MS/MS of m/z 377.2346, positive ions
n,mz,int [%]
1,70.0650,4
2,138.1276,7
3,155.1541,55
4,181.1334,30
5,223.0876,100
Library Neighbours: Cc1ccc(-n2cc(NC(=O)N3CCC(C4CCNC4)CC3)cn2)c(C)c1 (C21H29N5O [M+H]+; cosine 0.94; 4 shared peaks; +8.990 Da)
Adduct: [M+H]+
Candidate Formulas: C20H29FN4O2 (-0.3 ppm), C12H31ClF2N8O (-1.1 ppm), C17H30F2N4O3 (-3.4 ppm); 20 CHNOPSFCl formulas within 5 ppm
Formula: C20H29FN4O2
Fragments: 223.0876 C11H12FN2O2+; 181.1334 C10H17N2O+; 155.1541 C9H19N2+; 138.1276 C9H16N+; 70.0650 C4H8N+
Smiles: O=C(Nc1cc(F)cc(N2CCOCC2)c1)N1CCC(C2CCCN2)CC1
Instrument: Orbitrap ID-X
Collision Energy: 30% (normalized)
